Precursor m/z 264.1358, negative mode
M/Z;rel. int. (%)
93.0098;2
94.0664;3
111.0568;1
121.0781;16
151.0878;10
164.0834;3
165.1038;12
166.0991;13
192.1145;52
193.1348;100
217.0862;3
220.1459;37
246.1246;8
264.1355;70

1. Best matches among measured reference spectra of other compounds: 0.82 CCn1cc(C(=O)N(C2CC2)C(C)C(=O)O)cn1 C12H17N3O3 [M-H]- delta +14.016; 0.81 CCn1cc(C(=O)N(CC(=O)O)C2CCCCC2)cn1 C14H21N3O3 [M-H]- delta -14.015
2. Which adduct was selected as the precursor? [M-H]-
3. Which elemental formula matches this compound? C13H19N3O3
4. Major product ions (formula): 220.1459 C12H18N3O-, 192.1145 C10H14N3O-, 166.0991 C8H12N3O-, 165.1038 C9H13N2O-, 121.0781 C7H9N2-
5. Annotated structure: CCN(C(=O)c1cnn(CC2CC2)c1)C(C)C(=O)O
6. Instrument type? Bruker timsTOF Pro 2
7. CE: 20/40/60 eV combined
8. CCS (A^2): 165.9
